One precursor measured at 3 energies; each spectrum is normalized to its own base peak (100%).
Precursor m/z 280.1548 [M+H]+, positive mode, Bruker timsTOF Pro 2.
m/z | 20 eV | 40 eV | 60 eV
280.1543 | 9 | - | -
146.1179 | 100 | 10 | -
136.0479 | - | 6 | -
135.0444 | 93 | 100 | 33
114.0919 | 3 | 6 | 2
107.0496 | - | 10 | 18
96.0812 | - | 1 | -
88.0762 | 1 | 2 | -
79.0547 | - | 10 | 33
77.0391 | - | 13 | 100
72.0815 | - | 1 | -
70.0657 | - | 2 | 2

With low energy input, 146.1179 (C7H16NO2+) is the prominent product ion; with high energy input, 77.0391 (C6H5+) is.
1. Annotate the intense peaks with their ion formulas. 146.1179 C7H16NO2+; 135.0444 C8H7O2+; 107.0496 C7H7O+; 79.0547 C6H7+; 77.0391 C6H5+
2. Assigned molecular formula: C15H21NO4
3. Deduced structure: COCC1CN(C(=O)c2cccc(C)c2O)CC(C)O1
